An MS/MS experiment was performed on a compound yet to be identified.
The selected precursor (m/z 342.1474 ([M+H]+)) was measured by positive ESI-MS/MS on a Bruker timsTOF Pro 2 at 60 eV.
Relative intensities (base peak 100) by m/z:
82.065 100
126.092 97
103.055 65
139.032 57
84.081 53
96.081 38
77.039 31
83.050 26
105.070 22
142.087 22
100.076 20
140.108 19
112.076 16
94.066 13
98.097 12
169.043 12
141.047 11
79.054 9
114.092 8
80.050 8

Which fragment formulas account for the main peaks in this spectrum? 126.092 C7H12NO+, 103.055 C8H7+, 82.065 C5H8N+. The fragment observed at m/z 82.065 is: C5H8N+. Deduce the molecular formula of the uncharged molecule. C17H24ClNO4. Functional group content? amide, alcohol, methoxy, benzene ring, pyrrolidine, aryl chloride. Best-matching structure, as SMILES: COCC1(CO)CCN(C(=O)COc2cc(C)c(Cl)c(C)c2)C1.
